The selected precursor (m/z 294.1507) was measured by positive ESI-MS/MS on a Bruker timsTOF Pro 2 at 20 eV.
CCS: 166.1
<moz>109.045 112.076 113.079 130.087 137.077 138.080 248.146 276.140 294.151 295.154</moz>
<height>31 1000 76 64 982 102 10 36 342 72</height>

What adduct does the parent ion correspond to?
[M+H]+
Monoisotopic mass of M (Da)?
293.1427
Formulas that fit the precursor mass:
C9H20FN7OS (+0.1 ppm), C16H20FNO3 (+2.4 ppm), C11H23N3O4S (+8.5 ppm), C13H24FNO3S (-9.1 ppm); 19 CHNOPSFCl formulas within 10 ppm
Anyone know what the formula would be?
C16H20FNO3
Inferred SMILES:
CC(C)(C(=O)NC1CCC(C(=O)O)C1)c1cccc(F)c1
